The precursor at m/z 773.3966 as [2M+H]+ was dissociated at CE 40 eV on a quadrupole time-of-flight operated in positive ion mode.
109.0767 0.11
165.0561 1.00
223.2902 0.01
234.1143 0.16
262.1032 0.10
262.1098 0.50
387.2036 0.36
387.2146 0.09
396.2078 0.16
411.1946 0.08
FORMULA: C20H26N4O4
FRAGMENTS: 234.1143 C13H16NO3+; 165.0561 C9H9O3+; 109.0767 C6H9N2+
SMILES: COc1ccc(C(=O)N2CCCC2C(=O)NCc2cc(C)nn2C)c(OC)c1
NAME: 1-(2,4-dimethoxybenzoyl)-N-[(1,3-dimethyl-1H-pyrazol-5-yl)methyl]pyrrolidine-2-carboxamide
